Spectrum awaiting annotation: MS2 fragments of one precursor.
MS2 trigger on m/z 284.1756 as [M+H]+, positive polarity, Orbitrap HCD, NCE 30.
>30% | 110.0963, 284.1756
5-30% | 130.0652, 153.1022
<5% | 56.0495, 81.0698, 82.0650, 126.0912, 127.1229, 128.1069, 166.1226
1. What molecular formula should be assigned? C17H21N3O
2. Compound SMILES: O=C(Cc1c[nH]c2ccccc12)NC1CN2CCC1CC2
